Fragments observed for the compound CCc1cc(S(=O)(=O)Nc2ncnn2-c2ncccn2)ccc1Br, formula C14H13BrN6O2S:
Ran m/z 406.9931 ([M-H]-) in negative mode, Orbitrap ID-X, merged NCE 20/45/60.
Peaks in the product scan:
# m/z (Th)	rel_int	label
286.949	100
406.993	44	C14H12BrN6O2S-
78.918	19	Br-
271.926	10
222.987	10
103.968	8
246.943	3	C8H8BrO2S-
198.976	2
